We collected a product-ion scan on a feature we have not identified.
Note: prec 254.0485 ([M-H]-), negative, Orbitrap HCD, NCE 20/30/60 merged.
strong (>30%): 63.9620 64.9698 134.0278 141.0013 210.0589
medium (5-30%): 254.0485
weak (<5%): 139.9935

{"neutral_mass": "255.0565", "precursor_ion": "C11H12NO4S-", "fragments": "134.0278 C4H8NO2S-, 64.9698 HO2S-, 63.9620 O2S-", "formula": "C11H13NO4S", "rdbe": "6", "groups": "carboxylic acid, sulfonamide, benzene ring, pyrrolidine", "smiles": "O=C(O)c1cccc(S(=O)(=O)N2CCCC2)c1"}
